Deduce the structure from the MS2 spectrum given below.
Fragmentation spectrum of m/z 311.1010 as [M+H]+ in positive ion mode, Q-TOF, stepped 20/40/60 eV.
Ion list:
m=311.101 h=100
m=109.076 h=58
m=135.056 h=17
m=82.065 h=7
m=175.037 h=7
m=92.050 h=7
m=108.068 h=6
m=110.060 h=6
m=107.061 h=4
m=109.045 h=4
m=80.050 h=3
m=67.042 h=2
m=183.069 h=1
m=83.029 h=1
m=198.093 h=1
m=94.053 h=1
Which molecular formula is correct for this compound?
C15H13F3N2O2
Deduced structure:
Cc1ccncc1NC(=O)Cc1cccc(OC(F)(F)F)c1
